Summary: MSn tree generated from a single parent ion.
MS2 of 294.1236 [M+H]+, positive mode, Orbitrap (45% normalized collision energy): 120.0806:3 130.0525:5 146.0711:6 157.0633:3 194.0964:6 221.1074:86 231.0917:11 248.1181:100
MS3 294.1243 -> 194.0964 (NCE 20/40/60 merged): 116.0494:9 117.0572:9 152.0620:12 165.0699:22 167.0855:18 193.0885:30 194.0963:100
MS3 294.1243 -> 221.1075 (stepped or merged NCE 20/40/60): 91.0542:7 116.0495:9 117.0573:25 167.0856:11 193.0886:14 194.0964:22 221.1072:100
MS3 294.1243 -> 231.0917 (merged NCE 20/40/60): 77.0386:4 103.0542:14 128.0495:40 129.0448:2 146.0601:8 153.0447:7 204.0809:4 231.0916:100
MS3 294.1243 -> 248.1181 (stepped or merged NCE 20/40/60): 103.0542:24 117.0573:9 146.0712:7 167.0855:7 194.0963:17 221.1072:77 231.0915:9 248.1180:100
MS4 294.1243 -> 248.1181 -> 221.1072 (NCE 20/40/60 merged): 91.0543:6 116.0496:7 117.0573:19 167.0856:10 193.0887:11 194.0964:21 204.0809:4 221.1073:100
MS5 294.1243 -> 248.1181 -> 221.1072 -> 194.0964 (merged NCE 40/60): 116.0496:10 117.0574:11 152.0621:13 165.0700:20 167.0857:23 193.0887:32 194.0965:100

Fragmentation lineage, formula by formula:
C17H16N3O2+ -(CH5NO2)-> C16H11N2+
C17H16N3O2+ -(CH2O2)-> C16H14N3+ -(CHN)-> C15H13N2+ -(CHN)-> C14H12N+
MolecularFormula: C17H15N3O2. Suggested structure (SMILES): O=C(O)C(Cc1ccccc1)Nc1ncnc2ccccc12.
